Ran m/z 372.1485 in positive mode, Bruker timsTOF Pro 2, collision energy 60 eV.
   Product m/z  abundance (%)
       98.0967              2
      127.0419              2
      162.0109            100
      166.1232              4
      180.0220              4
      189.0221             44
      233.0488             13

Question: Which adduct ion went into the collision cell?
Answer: [M+H]+
Question: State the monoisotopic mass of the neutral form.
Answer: 371.1401
Question: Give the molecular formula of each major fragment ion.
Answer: 233.0488 C12H10ClN2O+; 189.0221 C10H6ClN2+; 162.0109 C9H5ClN+
Question: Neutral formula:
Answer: C20H22ClN3O2
Question: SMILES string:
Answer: CC1(C)CN(C(=O)C2CC2)CCN1C(=O)c1ccc2ccc(Cl)cc2n1
